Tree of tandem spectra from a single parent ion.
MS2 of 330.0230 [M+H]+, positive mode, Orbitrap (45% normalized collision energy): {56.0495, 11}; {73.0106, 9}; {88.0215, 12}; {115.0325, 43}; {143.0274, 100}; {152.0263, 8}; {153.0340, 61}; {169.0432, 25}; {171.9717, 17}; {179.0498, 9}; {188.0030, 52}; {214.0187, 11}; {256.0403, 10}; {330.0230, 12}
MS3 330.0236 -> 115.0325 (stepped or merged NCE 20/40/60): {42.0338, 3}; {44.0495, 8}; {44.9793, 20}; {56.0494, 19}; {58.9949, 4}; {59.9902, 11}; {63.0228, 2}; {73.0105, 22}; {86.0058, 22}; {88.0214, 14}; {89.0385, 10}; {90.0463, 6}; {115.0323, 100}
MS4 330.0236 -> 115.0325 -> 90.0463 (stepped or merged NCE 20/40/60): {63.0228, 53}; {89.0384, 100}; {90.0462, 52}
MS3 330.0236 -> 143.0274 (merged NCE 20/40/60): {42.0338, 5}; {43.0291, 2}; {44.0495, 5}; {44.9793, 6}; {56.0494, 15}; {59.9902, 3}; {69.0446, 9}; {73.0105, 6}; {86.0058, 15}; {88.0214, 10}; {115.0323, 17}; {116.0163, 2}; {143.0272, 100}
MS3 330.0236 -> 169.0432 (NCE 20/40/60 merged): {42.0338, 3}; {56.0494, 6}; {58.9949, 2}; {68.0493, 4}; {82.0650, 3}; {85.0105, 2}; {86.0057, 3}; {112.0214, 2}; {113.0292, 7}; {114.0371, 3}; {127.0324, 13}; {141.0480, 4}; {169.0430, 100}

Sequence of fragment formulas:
C13H14Cl2N3OS+ -(C9H7Cl2NO)-> C4H7N2S+
C13H14Cl2N3OS+ -(C8H7Cl2N)-> C5H7N2OS+
C13H14Cl2N3OS+ -(C6H5Cl2N)-> C7H9N2OS+
- Molecular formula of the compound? C13H13Cl2N3OS
- Compound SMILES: O=C1CSC(N2CCN(c3ccc(Cl)c(Cl)c3)CC2)=N1
